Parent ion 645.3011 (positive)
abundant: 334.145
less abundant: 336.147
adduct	[2M+Na]+
formula	C16H25NO3S
fragments	334.145 C16H25NNaO3S+
rdbe	5
instrument	Bruker timsTOF Pro 2
collision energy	20 eV
ccs	255.7
